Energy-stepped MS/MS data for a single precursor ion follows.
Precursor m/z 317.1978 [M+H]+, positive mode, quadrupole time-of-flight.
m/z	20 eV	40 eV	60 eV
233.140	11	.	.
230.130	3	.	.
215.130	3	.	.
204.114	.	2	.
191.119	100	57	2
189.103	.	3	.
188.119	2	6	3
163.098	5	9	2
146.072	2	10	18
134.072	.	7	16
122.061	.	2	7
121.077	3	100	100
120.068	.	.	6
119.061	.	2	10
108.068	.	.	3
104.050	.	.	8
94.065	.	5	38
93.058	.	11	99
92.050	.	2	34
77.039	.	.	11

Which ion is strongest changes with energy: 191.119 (C11H15N2O+) at the low end, 121.077 (C7H9N2+) at the high end.
Determine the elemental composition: C17H24N4O2. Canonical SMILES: CCCC(=O)Nc1cccc(NCc2noc(CC(C)C)n2)c1.
